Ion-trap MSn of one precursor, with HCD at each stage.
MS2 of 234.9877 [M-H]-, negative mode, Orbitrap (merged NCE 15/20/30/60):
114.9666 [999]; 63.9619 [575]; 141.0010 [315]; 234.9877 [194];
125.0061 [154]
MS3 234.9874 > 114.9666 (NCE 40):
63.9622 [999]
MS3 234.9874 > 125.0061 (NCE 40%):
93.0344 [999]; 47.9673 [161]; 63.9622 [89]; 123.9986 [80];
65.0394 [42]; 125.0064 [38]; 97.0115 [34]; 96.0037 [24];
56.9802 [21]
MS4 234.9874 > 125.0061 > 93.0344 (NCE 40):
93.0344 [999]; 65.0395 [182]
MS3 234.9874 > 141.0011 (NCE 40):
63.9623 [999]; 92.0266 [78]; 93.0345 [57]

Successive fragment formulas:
C8H5F2O4S- -(C7H4O2)-> CHF2O2S-
C8H5F2O4S- -(C2F2O3)-> C6H5OS- -(S)-> C6H5O-
C8H5F2O4S- -(C2F2O2)-> C6H5O2S-
formula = C8H6F2O4S
smiles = O=C(O)c1cccc(S(=O)(=O)C(F)F)c1
